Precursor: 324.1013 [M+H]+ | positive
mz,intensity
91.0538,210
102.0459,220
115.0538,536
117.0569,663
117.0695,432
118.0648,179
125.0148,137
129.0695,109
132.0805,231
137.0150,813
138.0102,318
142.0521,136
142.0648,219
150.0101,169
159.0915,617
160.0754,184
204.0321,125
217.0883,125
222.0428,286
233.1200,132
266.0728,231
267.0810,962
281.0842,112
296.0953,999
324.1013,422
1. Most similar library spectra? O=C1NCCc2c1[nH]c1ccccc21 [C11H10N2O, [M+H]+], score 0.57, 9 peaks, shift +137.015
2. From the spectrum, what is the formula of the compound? C17H14ClN5
3. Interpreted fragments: 137.0150 C8H6Cl+, 117.0569 C8H7N+, 115.0538 C9H7+
4. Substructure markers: 125.0148 = chlorobenzyl, 91.0538 = benzyl/tropylium
5. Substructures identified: benzene ring, aryl chloride
6. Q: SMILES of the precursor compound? c1(C)ccc(C2C=C(c3ccc(Cl)cc3)Nc3nnnn32)cc1
7. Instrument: Orbitrap ID-X
8. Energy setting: NCE 20/30/60 merged
